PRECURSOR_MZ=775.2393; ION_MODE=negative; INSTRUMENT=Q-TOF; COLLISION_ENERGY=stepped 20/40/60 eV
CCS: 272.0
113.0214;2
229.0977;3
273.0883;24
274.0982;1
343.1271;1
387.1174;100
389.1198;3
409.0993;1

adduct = [2M-H]-
formula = C20H18F2N2O4
smiles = O=C(Nc1ccc(C(=O)N2CCC(C(=O)O)CC2)cc1)c1cc(F)ccc1F
